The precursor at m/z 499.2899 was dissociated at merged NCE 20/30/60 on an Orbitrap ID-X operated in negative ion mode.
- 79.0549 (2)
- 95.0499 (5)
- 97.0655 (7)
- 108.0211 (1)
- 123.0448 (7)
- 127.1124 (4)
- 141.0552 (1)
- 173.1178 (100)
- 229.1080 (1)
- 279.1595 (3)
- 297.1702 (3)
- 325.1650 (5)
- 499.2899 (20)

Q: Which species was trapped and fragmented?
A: [M-H]-
Q: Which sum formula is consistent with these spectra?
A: C26H44O9
Q: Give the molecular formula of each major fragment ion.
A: 173.1178 C9H17O3-, 123.0448 C7H7O2-, 97.0655 C6H9O-
Q: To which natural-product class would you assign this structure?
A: Polyketides / Linear polyketides / Open-chain polyketides
Q: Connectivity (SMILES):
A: CC(=CC(=O)OCCCCCCCCC(=O)O)CC1OCC(CC2OC2C(C)C(C)O)C(O)C1O
Q: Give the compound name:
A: Mupirocin
Q: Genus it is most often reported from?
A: Pseudomonas
